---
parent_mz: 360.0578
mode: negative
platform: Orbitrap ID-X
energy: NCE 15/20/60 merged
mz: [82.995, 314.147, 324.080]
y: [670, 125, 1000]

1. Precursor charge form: [M+Cl]-
2. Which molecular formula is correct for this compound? C17H15N3O2S
3. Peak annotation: 324.080 C17H14N3O2S-; 82.995 C4H3S-
4. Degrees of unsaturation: 12
5. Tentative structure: c1(OCC)ccc(-c2cccc(NC(=O)c3cccs3)c2)nn1
